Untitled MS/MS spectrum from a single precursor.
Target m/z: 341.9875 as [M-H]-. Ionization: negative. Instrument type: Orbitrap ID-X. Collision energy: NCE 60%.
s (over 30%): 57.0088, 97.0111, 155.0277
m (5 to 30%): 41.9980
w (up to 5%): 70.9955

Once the [M-H]- adduct is accounted for, M = 341.9875 + 1.0073 = 342.9948 Da.
Of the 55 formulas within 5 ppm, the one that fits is C13H11Cl2N3O2S (-0.4 ppm, RDBE 9).
Top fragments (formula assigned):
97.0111 C5H5S-, loss of C8H5Cl2N3O2
57.0088 CHN2O-, loss of C12H9Cl2NOS
41.9980 CNO-, loss of C12H10Cl2N2OS; cyanate
Substructure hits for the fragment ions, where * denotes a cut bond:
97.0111 *c1sccc1C
The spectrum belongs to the C13H11Cl2N3O2S compound Cc1ccsc1C(=O)NNC(=O)Nc1ccc(Cl)c(Cl)c1.
